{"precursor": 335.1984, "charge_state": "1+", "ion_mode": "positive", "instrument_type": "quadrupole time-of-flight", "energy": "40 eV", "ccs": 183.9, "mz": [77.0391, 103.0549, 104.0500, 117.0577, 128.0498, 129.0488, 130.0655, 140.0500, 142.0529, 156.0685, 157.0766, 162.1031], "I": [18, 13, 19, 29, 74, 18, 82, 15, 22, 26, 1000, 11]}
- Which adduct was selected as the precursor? [M+H]+
- what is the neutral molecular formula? C19H22N6
- Predicted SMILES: C1(NCc2cnn(-c3ccccc3)c2)CCCN(c2cccnn2)C1
